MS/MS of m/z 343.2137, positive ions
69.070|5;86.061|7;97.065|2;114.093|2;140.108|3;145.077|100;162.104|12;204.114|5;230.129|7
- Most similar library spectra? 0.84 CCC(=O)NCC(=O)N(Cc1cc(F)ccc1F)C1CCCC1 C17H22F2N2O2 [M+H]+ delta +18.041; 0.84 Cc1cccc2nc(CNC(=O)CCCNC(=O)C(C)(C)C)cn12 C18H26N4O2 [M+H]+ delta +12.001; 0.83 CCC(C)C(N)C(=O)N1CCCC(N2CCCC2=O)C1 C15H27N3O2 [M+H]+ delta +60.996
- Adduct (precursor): [M+H]+
- Calculate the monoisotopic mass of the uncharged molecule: 342.2056
- What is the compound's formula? C19H26N4O2
- Assign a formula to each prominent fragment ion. 230.129 C13H16N3O+, 204.114 C11H14N3O+, 162.104 C9H12N3+, 145.077 C9H9N2+, 86.061 C4H8NO+, 69.070 C5H9+
- Molecular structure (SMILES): Cc1cccc2nc(CNC(=O)CC(C)NC(=O)C3CCCC3)cn12
- Instrument: Bruker timsTOF Pro 2
- Collision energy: 40 eV
- Collision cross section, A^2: 183.0
